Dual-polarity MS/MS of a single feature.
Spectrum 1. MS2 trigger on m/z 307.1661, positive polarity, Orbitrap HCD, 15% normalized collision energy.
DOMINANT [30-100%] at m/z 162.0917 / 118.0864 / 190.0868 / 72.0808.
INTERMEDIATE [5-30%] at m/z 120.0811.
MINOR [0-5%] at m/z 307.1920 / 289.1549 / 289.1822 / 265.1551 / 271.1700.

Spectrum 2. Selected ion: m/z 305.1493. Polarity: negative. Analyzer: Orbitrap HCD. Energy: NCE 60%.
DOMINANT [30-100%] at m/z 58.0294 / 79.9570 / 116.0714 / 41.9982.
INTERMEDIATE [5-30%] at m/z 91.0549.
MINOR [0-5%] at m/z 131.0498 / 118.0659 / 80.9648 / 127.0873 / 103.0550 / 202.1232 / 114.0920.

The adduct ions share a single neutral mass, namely 306.1588 from 307.1661 as [M+H]+; 306.1566 from 305.1493 as [M-H]-.
FORMULA	C16H22N2O4
FRAGMENTS	from the [M+H]+ precursor, 190.0868 C11H12NO2+; 162.0917 C10H12NO+; 120.0811 C8H10N+; 118.0864 C5H12NO2+; 72.0808 C4H10N+
CLASS	Amino acids, peptides, and analogues
NAME	acetyl-phenylalanylvaline
SMILES	CC(=O)NC(Cc1ccccc1)C(=O)NC(C(=O)O)C(C)C
